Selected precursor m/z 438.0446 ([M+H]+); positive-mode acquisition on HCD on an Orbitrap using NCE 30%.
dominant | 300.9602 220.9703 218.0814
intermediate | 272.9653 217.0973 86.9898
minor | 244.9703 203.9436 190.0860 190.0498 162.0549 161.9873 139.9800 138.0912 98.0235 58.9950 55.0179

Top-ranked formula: C19H17Cl2N3O3S
Degree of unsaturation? 12
Annotated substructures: amide, aniline nitrogen, thioether, benzene ring, aryl chloride
Output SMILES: CCOc1ccc(NC(=O)C2CC(=O)N=C(Nc3ccc(Cl)c(Cl)c3)S2)cc1
